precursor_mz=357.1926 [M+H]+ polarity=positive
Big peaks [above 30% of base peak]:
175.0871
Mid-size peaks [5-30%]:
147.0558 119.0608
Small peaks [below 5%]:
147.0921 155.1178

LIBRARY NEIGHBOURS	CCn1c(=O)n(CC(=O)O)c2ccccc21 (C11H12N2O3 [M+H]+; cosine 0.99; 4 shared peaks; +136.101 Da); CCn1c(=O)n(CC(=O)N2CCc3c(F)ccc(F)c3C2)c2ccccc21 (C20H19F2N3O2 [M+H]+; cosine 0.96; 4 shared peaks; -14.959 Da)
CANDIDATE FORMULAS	C19H24N4O3 (+1.4 ppm), C15H30ClFN2O4 (-7.0 ppm), C19H29FO3S (+8.9 ppm); 52 CHNOPSFCl formulas within 10 ppm
FORMULA	C19H24N4O3
PRECURSOR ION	C19H25N4O3+
SMILES	CCn1c(=O)n(CC(=O)N2CCCC3C(=O)N(C)CC32)c2ccccc21
INSTRUMENT	Bruker timsTOF Pro 2
COLLISION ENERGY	40 eV
CCS	187.9
